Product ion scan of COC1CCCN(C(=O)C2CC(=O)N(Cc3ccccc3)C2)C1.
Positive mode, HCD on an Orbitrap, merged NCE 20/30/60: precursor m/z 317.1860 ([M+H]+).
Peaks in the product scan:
1) [65.0386, 3] = C5H5+
2) [84.0807, 6] = C5H10N+
3) [91.0541, 100] = C7H7+
4) [120.0805, 13] = C8H10N+
5) [175.0388, 3]
6) [198.1124, 27] = C10H16NO3+
7) [317.1857, 12] = C18H25N2O3+
